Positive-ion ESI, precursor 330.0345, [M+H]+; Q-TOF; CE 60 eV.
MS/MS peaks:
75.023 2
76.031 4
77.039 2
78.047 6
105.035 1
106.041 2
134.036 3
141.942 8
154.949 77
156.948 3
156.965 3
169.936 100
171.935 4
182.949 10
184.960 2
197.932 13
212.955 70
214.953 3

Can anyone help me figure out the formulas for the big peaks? 212.955 C8H6BrO2+; 197.932 C7H3BrO2+; 169.936 C6H3BrO+; 156.965 C6H6Br+; 154.949 C6H4Br+; 141.942 C5H3Br+; 78.047 C6H6+; 76.031 C6H4+
Deduce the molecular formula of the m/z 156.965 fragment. C6H6Br+
Fingerprint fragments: 77.039 = phenyl
Which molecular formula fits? C13H16BrNO4
Unsaturation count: 6
Q: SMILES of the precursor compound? COc1cc(Br)ccc1C(=O)NCC(C)(C)C(=O)O
